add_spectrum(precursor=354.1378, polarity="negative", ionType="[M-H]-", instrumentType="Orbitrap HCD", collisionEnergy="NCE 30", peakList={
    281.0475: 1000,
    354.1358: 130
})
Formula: C20H22ClN3O
Name: amodiaquine
Smiles: CCN(CC)Cc1cc(Nc2ccnc3cc(Cl)ccc23)ccc1O
